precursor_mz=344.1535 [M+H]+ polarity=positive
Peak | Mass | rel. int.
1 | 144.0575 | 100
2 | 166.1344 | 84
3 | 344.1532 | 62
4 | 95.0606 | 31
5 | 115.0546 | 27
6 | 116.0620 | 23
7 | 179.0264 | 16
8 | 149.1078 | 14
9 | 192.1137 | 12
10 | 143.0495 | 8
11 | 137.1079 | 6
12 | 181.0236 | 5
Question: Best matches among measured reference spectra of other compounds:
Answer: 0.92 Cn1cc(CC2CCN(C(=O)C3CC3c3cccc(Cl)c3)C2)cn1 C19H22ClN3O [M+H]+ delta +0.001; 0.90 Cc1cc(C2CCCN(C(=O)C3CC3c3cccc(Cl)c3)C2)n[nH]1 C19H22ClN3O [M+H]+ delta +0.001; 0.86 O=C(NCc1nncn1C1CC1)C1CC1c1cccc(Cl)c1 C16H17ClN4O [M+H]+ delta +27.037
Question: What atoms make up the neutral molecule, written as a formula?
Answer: C19H22ClN3O
Question: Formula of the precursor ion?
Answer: C19H23ClN3O+
Question: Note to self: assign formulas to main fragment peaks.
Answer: 166.1344 C9H16N3+; 115.0546 C9H7+; 95.0606 C5H7N2+
Question: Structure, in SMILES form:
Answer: Cn1cc(CC2CCN(C(=O)C3CC3c3ccc(Cl)cc3)C2)cn1
Question: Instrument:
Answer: Bruker timsTOF Pro 2
Question: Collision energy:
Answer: 20/40/60 eV combined
Question: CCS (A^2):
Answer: 180.5
